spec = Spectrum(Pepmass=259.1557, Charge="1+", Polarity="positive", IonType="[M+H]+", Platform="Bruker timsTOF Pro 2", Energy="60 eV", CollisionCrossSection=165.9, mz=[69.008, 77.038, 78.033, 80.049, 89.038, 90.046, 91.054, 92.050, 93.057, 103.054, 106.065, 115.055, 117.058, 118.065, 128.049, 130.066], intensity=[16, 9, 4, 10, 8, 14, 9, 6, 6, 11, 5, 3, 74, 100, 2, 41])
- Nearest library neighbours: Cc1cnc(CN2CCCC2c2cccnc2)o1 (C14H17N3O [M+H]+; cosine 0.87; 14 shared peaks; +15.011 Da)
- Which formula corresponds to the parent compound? C14H18N4O
- Enter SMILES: CC(C)c1noc(N2CCCC2c2cccnc2)n1
